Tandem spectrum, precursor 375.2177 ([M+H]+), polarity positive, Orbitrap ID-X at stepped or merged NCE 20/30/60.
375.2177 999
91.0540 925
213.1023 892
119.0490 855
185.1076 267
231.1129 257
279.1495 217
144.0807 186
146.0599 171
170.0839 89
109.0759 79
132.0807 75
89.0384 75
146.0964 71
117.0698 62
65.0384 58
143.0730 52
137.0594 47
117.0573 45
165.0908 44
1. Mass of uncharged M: 374.2107
2. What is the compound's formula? C23H26N4O
3. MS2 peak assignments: 279.1495 C18H19N2O+; 213.1023 C13H13N2O+; 185.1076 C12H13N2+; 119.0490 C8H7O+; 91.0540 C7H7+
4. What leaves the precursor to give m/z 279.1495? C5H8N2
5. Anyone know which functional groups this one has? amide, primary amine, benzene ring, pyrrolidine, pyrazole
6. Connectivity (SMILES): Cc1cc(C)n(Cc2cccc(C(=O)N3CC(N)C(c4ccccc4)C3)c2)n1
